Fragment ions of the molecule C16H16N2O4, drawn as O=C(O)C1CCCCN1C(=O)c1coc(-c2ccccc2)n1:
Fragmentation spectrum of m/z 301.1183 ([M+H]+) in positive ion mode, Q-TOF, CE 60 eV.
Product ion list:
77.0389; 3 = C6H5+,
84.0812; 4 = C5H10N+,
89.0389; 37,
116.0503; 100 = C8H6N+,
128.0496; 2 = C9H6N+,
144.0451; 13 = C9H6NO+,
172.0390; 3 = C10H6NO2+
Ion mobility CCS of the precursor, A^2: 169.0
